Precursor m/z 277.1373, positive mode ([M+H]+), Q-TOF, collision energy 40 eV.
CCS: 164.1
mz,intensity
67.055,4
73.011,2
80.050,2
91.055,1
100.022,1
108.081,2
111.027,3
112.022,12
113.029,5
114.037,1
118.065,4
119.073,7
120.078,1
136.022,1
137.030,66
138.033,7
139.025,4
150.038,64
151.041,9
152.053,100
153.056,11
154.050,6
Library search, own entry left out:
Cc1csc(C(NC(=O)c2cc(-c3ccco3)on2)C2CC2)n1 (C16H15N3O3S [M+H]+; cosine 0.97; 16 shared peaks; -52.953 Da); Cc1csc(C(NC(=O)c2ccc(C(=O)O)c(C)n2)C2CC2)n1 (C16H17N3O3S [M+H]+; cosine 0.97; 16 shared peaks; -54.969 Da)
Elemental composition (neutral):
C15H20N2OS
Enter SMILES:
Cc1csc(C(NC(=O)CC2C=CCC2)C2CC2)n1
